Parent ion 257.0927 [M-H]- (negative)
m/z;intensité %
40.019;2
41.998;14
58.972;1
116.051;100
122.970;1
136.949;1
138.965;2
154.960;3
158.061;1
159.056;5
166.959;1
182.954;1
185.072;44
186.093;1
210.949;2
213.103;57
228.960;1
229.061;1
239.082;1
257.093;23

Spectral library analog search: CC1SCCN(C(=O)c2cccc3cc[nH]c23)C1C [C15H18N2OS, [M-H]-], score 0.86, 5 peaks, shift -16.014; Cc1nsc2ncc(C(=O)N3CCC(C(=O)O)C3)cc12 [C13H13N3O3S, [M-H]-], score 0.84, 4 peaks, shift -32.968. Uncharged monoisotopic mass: 258.1004. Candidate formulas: C12H16F2N2S (-1.0 ppm), C14H14N2O3 (-1.8 ppm), C8H15N6O2P (+2.2 ppm), C6H16ClFN6O2 (-2.9 ppm), C7H14N8OS (-4.5 ppm); 11 CHNOPSFCl formulas within 5 ppm. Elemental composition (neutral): C14H14N2O3. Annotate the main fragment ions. 213.103 C13H13N2O-; 185.072 C11H9N2O-; 116.051 C8H6N-. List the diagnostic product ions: 41.998 = cyanate. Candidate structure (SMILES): O=C(NC1(C(=O)O)CCC1)c1cc2ccccc2[nH]1. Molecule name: 1-(1H-indole-2-amido)cyclobutane-1-carboxylic acid. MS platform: Orbitrap ID-X, MSn scans merged into one pseudo-MS2. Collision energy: NCE 20/30/40/60 merged.
